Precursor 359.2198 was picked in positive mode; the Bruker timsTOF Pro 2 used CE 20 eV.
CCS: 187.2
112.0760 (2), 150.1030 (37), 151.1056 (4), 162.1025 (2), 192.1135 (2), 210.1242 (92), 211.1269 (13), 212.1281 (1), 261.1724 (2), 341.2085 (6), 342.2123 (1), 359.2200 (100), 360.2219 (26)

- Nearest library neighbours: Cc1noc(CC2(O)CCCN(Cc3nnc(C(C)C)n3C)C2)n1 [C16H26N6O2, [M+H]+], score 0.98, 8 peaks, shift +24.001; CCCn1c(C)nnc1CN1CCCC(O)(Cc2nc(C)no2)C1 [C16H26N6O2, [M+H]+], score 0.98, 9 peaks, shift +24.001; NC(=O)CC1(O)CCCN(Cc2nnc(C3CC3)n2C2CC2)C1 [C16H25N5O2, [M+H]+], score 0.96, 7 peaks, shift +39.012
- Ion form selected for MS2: [M+H]+
- Formulas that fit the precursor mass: C18H26N6O2 (+2.2 ppm), C16H31N4O3P (-2.4 ppm), C15H32F2N2O3S (+6.6 ppm); 40 CHNOPSFCl formulas within 10 ppm
- Which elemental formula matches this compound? C18H26N6O2
- Formula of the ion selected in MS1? C18H27N6O2+
- MS2 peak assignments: 341.2085 C18H25N6O+, 210.1242 C10H16N3O2+, 150.1030 C8H12N3+
- Contained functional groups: alcohol, tertiary amine, piperidine
- Structure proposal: n1nc(C2CC2)n(C2CC2)c1CN1CCCC(O)(Cc2nc(C)no2)C1
